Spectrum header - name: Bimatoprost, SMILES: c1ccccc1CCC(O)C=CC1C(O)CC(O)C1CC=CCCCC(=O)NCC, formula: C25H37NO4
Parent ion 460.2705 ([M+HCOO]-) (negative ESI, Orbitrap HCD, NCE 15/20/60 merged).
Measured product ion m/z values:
- ≤ 5 %: 414.264, 460.269
- 5–30 %: 352.227, 370.238
- > 30 %: 44.998
